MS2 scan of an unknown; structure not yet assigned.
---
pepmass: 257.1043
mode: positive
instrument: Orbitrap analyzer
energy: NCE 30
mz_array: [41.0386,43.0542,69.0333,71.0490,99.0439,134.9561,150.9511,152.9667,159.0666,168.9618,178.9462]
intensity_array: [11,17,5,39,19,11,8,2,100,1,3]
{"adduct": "[M+H]+", "formula": "C13H12N4O2", "smiles": "c1ccc2c(-c3noc(C4CCOC4)n3)n[nH]c2c1"}
